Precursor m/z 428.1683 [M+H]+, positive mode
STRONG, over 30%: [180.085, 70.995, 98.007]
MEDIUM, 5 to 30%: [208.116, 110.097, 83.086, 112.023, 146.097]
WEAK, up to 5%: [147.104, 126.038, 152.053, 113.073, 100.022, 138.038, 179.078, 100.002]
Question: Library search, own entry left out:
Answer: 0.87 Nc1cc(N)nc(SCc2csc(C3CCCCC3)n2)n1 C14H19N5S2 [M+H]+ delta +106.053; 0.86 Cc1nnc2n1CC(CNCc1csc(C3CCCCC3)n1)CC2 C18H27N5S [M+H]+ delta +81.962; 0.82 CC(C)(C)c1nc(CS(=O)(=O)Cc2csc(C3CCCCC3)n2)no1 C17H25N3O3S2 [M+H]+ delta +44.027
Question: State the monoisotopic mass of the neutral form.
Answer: 427.1599
Question: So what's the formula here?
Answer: C19H29N3O4S2
Question: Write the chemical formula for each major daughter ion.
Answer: 180.085 C10H14NS+, 112.023 C5H6NS+, 110.097 C7H12N+, 98.007 C4H4NS+, 83.086 C6H11+
Question: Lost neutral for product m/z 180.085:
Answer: C9H16N2O4S
Question: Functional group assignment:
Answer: amide, sulfone, piperazine, thiazole
Question: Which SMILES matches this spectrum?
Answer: CC(=O)N1CCN(C(=O)C(C)S(=O)(=O)Cc2csc(C3CCCCC3)n2)CC1
Question: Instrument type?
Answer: Bruker timsTOF Pro 2
Question: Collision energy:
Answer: 60 eV
Question: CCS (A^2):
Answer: 192.9
